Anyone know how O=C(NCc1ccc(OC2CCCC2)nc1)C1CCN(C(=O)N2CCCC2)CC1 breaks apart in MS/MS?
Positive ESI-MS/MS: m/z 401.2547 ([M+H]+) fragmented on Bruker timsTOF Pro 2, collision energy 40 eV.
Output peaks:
262.119 0.04 [C13H16N3O3+]
226.154 0.04 [C11H20N3O2+]
209.129 0.06 [C11H17N2O2+]
155.082 0.17 [C7H11N2O2+]
151.051 0.03 [C7H7N2O2+]
127.087 0.04 [C6H11N2O+]
112.076 1.00 [C6H10NO+]
111.092 0.08 [C6H11N2+]
110.060 0.03 [C6H8NO+]
108.045 0.49 [C6H6NO+]
98.061 0.42 [C5H8NO+]
84.081 0.11 [C5H10N+]
